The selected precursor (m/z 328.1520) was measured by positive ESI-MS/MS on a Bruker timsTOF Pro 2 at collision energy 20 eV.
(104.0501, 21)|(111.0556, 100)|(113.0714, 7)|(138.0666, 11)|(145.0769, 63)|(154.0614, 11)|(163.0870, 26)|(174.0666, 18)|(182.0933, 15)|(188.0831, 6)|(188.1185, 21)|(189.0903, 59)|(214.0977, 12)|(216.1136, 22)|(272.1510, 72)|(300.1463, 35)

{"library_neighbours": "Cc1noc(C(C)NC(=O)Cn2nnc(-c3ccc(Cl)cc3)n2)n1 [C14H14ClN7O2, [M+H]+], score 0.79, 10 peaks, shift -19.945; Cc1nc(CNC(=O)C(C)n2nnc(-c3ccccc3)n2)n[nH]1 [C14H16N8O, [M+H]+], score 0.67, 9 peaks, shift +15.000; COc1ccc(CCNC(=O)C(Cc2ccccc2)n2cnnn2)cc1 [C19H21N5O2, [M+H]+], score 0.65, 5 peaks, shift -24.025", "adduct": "[M+H]+", "neutral_mass": "327.1444", "formula": "C15H17N7O2", "precursor_ion": "C15H18N7O2+", "rdbe": "11", "smiles": "Cc1noc(C(C)NC(=O)C(C)n2nnc(-c3ccccc3)n2)n1", "name": "N-[1-(3-methyl-1,2,4-oxadiazol-5-yl)ethyl]-2-(5-phenyl-2H-1,2,3,4-tetrazol-2-yl)propanamide"}
